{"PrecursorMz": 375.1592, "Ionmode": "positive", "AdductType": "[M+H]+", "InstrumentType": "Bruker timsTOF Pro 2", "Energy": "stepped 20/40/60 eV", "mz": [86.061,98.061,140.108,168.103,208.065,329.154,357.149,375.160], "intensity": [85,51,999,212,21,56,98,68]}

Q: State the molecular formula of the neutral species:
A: C19H23ClN4O2
Q: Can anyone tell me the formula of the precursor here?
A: C19H24ClN4O2+
Q: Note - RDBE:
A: 10
Q: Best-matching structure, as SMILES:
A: Cc1cc(NC(=O)C(C(C)C)N2CCCC2=O)nn1-c1ccccc1Cl
